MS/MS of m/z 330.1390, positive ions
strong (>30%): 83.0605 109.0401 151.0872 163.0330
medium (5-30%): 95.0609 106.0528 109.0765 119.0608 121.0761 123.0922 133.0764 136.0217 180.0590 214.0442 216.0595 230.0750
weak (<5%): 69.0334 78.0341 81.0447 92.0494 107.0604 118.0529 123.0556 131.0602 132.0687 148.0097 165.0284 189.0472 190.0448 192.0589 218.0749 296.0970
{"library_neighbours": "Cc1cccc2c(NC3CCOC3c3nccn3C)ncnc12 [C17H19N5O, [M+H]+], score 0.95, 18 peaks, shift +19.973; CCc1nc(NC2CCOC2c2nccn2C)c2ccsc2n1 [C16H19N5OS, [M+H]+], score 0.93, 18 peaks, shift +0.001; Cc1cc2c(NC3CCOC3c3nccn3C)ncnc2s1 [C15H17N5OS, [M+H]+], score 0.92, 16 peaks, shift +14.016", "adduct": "[M+H]+", "candidate_formulas": "C16H19N5OS (+2.1 ppm), C11H14F3N9 (-2.1 ppm), C12H24FNO6S (+2.7 ppm), C12H21F2NO7 (+9.5 ppm); 45 CHNOPSFCl formulas within 10 ppm", "formula": "C16H19N5OS", "precursor_ion": "C16H20N5OS+", "groups": "thiophene; imidazole; pyrimidine", "smiles": "Cc1nc(NC2CCOC2c2nccn2C)c2c(C)csc2n1", "instrument": "Bruker timsTOF Pro 2", "collision_energy": "60 eV", "ccs": "173.7"}
